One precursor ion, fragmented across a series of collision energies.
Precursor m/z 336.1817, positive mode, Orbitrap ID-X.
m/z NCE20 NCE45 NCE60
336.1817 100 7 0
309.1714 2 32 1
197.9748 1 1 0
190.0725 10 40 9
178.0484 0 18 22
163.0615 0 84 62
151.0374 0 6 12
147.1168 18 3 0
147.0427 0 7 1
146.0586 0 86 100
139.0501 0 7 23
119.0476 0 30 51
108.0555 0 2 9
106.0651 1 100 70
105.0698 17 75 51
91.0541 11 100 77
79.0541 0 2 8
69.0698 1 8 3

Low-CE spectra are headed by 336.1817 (C19H22N5O+); high-CE spectra are headed by 146.0586 (C7H6N4+).
{"adduct": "[M+H]+", "fragments": "190.0725 C8H8N5O+; 147.1168 C11H15+; 146.0586 C7H6N4+; 106.0651 C7H8N+; 91.0541 C7H7+", "formula": "C19H21N5O", "smiles": "CC(C)(C)C(NC(=O)c1ccnc(-n2cncn2)c1)c1ccccc1"}
